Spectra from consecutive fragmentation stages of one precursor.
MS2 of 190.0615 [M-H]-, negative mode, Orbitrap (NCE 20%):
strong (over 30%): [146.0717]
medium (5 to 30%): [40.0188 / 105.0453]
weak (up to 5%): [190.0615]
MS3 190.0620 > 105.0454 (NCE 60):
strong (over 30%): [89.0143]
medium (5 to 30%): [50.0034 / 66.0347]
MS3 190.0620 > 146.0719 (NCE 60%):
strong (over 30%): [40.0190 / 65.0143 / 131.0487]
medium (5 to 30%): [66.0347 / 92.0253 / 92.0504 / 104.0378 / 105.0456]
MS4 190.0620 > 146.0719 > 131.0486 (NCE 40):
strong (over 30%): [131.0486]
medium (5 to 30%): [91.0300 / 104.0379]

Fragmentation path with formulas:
C9H8N3O2- -(CO2)-> C8H8N3- -(CH3)-> C7H5N3-
Anyone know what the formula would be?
C9H9N3O2
Structure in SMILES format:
Cn1cccc1-c1cc(C(=O)O)[nH]n1
